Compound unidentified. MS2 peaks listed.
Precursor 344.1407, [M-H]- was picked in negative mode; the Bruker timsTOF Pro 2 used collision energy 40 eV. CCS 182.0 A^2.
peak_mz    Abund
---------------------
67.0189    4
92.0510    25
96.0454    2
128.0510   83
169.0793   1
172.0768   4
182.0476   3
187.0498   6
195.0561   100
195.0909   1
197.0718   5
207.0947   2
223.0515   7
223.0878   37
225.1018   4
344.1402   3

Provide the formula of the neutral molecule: C21H19N3O2. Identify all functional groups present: amide; benzene ring; pyridine; pyrrolidine. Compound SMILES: O=C(Nc1ccccc1)C1CCCN1C(=O)c1cccc2ncccc12. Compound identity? N-phenyl-1-(quinoline-5-carbonyl)pyrrolidine-2-carboxamide.
